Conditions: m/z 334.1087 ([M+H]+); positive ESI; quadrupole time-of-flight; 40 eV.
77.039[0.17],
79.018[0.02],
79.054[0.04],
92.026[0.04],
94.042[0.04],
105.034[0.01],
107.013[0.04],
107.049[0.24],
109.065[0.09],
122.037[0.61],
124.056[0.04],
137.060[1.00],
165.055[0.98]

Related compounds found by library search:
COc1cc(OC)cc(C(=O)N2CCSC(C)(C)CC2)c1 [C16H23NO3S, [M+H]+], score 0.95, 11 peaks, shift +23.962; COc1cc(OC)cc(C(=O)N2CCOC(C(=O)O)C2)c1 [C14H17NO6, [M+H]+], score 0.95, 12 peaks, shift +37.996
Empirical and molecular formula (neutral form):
C17H16FNO5
Write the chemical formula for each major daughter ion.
165.055 C9H9O3+, 122.037 C7H6O2+, 107.049 C7H7O+
double_bond_equivalents:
10
Any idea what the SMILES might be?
COc1cc(OC)cc(C(=O)NC(C(=O)O)c2ccccc2F)c1
